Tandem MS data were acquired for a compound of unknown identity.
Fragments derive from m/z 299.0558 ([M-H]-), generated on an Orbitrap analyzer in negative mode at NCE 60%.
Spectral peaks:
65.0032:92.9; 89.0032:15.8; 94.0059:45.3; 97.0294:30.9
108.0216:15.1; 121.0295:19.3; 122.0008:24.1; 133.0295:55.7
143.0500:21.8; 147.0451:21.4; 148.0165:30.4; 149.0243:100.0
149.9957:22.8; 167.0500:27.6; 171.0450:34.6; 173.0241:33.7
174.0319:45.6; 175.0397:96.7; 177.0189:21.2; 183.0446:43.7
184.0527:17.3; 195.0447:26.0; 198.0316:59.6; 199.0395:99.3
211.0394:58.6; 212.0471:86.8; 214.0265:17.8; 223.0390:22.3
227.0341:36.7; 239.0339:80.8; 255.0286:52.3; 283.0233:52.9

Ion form [M-H]-; neutral M computed as 299.0558 + 1.0073 = 300.0631.
Mass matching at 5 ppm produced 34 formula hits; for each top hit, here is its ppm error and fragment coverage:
C16H12O6 -1.0 ppm, 100%
C11H13ClN4O4 +1.8 ppm, 100%
C10H13N4O5P +2.4 ppm, 100%
C9H9FN6O5 +4.1 ppm, 100%
C7H11F3N6O2S +4.8 ppm, 100%
Fragment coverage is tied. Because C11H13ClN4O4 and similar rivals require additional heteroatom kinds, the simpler C16H12O6 is chosen (-1.0 ppm; RDBE 11).
Which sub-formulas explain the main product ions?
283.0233 C15H7O6-, loss of CH4
255.0286 C14H7O5-, loss of C2H4O
239.0339 C14H7O4-, loss of C2H4O2
175.0397 C10H7O3-, loss of C6H4O3
174.0319 C10H6O3-, loss of C6H5O3
149.0243 C8H5O3-, loss of C8H6O3
133.0295 C8H5O2-, loss of C8H6O4
Structure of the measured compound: Barpisoflavone A, C16H12O6, COc1cc(O)cc2occ(-c3ccc(O)cc3O)c(=O)c12.
Natural-product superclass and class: Shikimates and Phenylpropanoids / Isoflavonoids
Taxa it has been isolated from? Phaseolus coccineus, Lupinus luteus
